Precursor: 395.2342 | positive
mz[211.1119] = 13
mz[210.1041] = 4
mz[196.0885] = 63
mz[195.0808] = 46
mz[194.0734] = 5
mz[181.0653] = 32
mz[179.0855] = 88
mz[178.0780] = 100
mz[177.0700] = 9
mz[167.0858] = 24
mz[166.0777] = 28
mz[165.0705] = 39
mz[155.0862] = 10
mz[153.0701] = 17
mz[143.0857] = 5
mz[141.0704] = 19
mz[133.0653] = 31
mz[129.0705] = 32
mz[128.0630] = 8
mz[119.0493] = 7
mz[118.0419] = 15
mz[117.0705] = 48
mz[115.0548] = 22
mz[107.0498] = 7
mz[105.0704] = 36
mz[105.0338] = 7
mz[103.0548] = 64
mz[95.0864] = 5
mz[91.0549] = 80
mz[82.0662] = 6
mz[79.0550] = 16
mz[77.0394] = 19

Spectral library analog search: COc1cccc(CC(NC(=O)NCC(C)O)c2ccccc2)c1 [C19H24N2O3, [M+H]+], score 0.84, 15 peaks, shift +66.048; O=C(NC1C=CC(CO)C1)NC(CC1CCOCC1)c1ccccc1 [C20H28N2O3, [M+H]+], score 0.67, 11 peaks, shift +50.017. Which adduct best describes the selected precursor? [M+H]+. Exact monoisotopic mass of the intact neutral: 394.2256. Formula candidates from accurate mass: C18H32F2N2O5 (-2.5 ppm), C24H30N2O3 (+3.2 ppm), C21H32ClFN4 (-7.7 ppm); 54 CHNOPSFCl formulas within 10 ppm. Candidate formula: C24H30N2O3. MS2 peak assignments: 179.0855 C14H11+; 178.0780 C14H10+; 91.0549 C7H7+. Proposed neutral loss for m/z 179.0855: C10H20N2O3. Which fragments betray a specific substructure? 91.0549 = benzyl/tropylium. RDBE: 11. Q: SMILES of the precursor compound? COc1ccc(C(Cc2ccccc2)NC(=O)N2CCC(O)(C3CC3)CC2)cc1. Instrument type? Bruker timsTOF Pro 2. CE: 60 eV. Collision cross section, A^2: 201.0.
